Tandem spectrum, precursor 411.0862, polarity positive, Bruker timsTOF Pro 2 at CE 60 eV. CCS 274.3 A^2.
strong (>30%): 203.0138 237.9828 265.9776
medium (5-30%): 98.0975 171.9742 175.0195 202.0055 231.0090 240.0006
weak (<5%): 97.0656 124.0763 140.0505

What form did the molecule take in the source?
[M+H]+
Candidate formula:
C19H20Cl2N2O4
Putative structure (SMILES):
CN(CC1(O)CCOCC1)C(=O)c1ccc(Oc2cccc(Cl)c2Cl)nc1
Which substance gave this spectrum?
6-(2,3-dichlorophenoxy)-N-[(4-hydroxyoxan-4-yl)methyl]-N-methylpyridine-3-carboxamide
